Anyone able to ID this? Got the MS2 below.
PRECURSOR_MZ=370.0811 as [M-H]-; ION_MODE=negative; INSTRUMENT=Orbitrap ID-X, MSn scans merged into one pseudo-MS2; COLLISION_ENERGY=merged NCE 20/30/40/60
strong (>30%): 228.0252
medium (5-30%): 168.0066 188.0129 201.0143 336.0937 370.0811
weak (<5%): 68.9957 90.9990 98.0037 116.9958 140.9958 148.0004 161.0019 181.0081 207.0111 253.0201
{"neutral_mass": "371.0891", "precursor_ion": "C14H14F6N3S-", "fragments": "228.0252 C8H4F6N-; 188.0129 C8H2F4N-", "formula": "C14H15F6N3S", "rdbe": "6", "groups": "secondary amine; aniline nitrogen; benzene ring; pyrrolidine; trifluoromethyl", "smiles": "FC(F)(F)c1cc(NC(=S)NCC2CCCN2)cc(C(F)(F)F)c1"}
